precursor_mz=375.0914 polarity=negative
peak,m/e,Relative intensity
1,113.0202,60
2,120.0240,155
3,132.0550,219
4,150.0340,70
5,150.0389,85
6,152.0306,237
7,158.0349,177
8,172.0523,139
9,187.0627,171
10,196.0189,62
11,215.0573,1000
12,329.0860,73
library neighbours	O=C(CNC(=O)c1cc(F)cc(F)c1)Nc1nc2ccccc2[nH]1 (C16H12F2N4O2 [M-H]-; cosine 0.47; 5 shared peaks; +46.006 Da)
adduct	[M+HCOO]-
formula	C16H12F2N4O2
smiles	C(=O)(CNC(=O)c1ccc(F)cc1F)Nc1ccc2c[nH]nc2c1
name	2-[(2,4-difluorophenyl)formamido]-N-(2H-indazol-6-yl)acetamide
instrument	Bruker timsTOF Pro 2
collision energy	40 eV
ccs	247.4
